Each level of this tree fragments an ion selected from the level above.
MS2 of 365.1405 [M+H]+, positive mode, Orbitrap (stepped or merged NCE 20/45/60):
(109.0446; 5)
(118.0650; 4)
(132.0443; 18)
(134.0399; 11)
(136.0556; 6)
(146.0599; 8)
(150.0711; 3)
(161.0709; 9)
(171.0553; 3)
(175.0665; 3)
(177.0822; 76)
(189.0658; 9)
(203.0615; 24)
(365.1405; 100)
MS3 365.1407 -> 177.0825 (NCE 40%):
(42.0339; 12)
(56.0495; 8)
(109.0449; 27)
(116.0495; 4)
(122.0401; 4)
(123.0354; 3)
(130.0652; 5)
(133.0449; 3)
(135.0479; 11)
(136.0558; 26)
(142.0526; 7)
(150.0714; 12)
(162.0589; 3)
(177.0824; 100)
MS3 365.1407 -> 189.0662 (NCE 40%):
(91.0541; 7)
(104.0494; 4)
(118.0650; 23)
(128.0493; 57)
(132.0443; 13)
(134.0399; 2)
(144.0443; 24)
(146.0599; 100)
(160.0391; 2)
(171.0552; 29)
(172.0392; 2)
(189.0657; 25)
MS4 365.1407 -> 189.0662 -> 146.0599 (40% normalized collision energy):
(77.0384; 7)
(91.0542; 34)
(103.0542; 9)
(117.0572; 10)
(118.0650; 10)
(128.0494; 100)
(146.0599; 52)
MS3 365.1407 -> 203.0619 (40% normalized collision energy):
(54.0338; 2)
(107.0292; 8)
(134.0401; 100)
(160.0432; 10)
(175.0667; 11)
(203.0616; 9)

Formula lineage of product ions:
C20H18FN4O2+ -(C10H8N2O2)-> C10H10FN2+
C20H18FN4O2+ -(C10H9FN2)-> C10H9N2O2+ -(CHNO)-> C9H8NO+
C20H18FN4O2+ -(C9H10N2O)-> C11H8FN2O+
FORMULA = C20H17FN4O2
SMILES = Cn1nc(-c2ccc(F)cc2)cc1C(=O)Nc1ccc2c(c1)C(=O)NCC2
